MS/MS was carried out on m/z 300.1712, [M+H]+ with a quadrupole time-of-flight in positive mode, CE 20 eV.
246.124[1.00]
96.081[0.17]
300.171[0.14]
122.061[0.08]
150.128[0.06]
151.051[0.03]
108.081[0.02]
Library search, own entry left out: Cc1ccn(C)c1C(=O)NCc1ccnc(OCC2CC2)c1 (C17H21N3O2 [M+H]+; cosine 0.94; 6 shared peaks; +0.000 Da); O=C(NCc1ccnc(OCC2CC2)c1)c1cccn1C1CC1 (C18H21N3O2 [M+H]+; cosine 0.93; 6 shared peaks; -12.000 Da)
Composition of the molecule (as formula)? C17H21N3O2
Hydrogen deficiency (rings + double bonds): 9
Proposed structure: C1CC1COc1cc(CNC(=O)c2ccc(C)n2C)ccn1
